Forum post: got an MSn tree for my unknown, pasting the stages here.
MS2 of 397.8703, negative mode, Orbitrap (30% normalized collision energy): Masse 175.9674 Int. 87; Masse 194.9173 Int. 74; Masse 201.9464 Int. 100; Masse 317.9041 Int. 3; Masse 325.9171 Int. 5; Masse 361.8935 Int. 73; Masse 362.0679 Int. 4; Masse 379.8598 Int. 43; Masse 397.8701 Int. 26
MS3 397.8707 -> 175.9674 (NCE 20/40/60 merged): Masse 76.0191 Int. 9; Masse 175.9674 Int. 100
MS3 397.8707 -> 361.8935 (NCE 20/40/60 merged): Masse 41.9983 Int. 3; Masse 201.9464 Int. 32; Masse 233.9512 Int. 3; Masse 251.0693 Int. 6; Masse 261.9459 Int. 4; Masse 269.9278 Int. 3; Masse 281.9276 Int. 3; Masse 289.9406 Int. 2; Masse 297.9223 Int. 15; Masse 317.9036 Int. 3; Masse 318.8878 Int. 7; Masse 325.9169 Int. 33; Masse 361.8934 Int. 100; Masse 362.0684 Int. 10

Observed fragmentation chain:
C13H5Cl5NO3- -(C7HCl3O2)-> C6H4Cl2NO-
C13H5Cl5NO3- -(ClH)-> C13H4Cl4NO3-
Adduct: [M-H]-
Formula: C13H6Cl5NO3
Class: Benzene and substituted derivatives / Anilides
Name: Oxyclozanide
Smiles: O=C(Nc1cc(Cl)cc(Cl)c1O)c1c(O)c(Cl)cc(Cl)c1Cl
